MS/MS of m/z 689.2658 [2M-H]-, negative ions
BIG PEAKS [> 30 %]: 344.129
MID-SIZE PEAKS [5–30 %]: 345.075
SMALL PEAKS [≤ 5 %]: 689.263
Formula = C14H23N3O5S
Instrument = Bruker timsTOF Pro 2
Collision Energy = 20 eV
Ccs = 244.3
